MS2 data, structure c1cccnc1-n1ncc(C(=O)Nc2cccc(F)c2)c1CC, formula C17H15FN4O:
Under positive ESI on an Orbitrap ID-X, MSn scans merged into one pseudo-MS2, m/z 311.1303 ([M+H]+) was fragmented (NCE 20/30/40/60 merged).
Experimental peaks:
high, over 30%: m/z 200.0817,311.1299,78.0337,96.0442
mid, 5 to 30%: m/z 145.0759,174.1025,172.0868,155.0601,51.0229,131.0602
low, up to 5%: m/z 157.0633,133.0757,143.0728,68.0493,117.0571,105.0446
